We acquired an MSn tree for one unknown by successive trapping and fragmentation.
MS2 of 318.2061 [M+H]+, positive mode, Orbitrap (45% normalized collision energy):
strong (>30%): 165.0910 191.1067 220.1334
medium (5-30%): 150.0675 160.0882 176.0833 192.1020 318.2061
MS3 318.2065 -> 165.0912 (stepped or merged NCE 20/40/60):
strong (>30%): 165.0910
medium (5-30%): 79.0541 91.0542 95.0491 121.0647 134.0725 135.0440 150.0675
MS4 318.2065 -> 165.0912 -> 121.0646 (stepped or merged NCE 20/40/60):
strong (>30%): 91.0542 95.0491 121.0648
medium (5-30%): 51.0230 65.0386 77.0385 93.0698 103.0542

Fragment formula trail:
C19H28NO3+ -(C9H15NO)-> C10H13O2+ -(C2H4O)-> C8H9O+
Molecular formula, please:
C19H27NO3
2D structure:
C(C)(C)CC1CN2CCc3cc(OC)c(OC)cc3C2CC1=O
